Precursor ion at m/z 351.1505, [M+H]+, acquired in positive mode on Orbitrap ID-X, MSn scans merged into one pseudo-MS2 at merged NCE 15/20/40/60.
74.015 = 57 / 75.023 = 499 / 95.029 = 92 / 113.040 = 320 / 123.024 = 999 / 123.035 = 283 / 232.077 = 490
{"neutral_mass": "350.1431", "formula": "C21H19FN2O2", "fragments": "232.077 C13H11FNO2+; 123.024 C7H4FO+; 75.023 C6H3+", "smiles": "c1(C(=O)NCC(c2ccco2)N2CCc3ccccc32)cccc(F)c1"}
